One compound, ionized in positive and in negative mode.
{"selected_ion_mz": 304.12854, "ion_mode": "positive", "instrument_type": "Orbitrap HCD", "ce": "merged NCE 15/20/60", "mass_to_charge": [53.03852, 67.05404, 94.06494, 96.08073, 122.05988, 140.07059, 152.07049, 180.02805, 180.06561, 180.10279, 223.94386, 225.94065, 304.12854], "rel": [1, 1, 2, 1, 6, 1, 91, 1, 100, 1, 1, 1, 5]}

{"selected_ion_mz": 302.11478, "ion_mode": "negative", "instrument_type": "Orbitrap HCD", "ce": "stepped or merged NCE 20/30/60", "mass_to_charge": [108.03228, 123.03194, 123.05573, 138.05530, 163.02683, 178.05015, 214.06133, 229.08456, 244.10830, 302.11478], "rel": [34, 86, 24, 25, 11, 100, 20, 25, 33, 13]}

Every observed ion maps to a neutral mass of 303.1213 from 304.12854 as [M+H]+, 303.1221 from 302.11478 as [M-H]-.
State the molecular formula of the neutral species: C15H17N3O4. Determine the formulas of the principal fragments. from the [M+H]+ precursor, 180.06561 C9H10NO3+; 152.07049 C8H10NO2+; 122.05988 C7H8NO+. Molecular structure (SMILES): COc1ccc(NC(=O)Cn2cc(OC)c(=O)cc2C)cn1.
